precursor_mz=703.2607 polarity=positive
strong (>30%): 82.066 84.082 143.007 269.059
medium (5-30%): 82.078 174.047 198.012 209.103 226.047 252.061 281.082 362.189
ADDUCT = [2M+H]+
FORMULA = C16H19ClFN5O
FRAGMENTS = 84.082 C5H10N+; 82.066 C5H8N+
DIAGNOSTIC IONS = 84.082 = tetrahydropyridinium (piperidine type)
SMILES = CN(Cc1ccc(F)cc1Cl)C(=O)c1cn(C2CCNCC2)nn1
INSTRUMENT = Bruker timsTOF Pro 2
COLLISION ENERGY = 60 eV
CCS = 269.0
